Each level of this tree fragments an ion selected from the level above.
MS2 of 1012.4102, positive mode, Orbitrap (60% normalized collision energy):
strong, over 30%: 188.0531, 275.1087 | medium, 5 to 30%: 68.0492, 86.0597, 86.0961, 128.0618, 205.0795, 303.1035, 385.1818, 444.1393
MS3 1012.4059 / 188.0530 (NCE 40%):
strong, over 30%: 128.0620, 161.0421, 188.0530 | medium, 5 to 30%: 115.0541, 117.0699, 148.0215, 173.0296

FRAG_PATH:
C50H63ClN11O6S2+, minus C39H53ClN10O6S gives C11H10NS+
Adduct: [M+H]+
Formula: C50H62ClN11O6S2
Smiles: Cc1nc(Nc2ncc(C(=O)Nc3c(C)cccc3Cl)s2)cc(N2CCN(C(=O)CCCCCCC(=O)NC(C(=O)N3CC(O)CC3C(=O)NCc3ccc(-c4scnc4C)cc3)C(C)(C)C)CC2)n1
